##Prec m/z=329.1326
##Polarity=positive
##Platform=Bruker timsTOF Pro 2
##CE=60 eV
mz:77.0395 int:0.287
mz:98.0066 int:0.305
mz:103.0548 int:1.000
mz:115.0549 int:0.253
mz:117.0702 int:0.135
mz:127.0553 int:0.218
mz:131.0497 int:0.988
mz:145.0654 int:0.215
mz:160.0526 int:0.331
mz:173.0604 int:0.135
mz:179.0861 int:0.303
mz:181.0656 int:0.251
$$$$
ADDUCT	[M+H]+
CANDIDATE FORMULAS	C18H20N2O2S (+2.4 ppm), C15H18F6O (-2.6 ppm), C16H25O3PS (-2.7 ppm), C10H19ClF2N6O2 (+8.3 ppm), C16H19F3N2S (+9.8 ppm); 61 CHNOPSFCl formulas within 10 ppm
FORMULA	C18H20N2O2S
SMILES	C1C(C(=O)NCc2nccs2)C12CC(C)(C)Oc1ccccc12
